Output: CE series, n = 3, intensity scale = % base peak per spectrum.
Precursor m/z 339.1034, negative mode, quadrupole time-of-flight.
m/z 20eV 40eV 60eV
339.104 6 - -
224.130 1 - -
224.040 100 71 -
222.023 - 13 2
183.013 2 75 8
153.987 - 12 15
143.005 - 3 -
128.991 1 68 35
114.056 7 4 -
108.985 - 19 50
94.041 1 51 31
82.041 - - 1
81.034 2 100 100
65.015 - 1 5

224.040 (C10H8ClFN3-) rules the low-energy spectrum, and 81.034 (C5H5O-) rules the high-energy one.
What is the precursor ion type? [M-H]-. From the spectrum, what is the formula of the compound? C15H18ClFN4O2. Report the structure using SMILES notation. CC(C)(O)CNC(=O)Nc1ccnn1Cc1ccc(Cl)c(F)c1. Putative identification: 1-{1-[(4-chloro-3-fluorophenyl)methyl]-1H-pyrazol-5-yl}-3-(2-hydroxy-2-methylpropyl)urea.
